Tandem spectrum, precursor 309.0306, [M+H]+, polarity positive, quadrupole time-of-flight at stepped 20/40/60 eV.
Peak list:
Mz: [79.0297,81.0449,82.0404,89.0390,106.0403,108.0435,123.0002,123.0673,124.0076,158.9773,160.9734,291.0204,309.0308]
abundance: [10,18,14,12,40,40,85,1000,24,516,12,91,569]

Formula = C13H10Cl2N4O
Groups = amide, nitrile, benzene ring, pyrazole, aryl chloride
Smiles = Cn1cc(C#N)c(NC(=O)Cc2cccc(Cl)c2Cl)n1
Name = N-(4-cyano-1-methyl-1H-pyrazol-3-yl)-2-(2,3-dichlorophenyl)acetamide
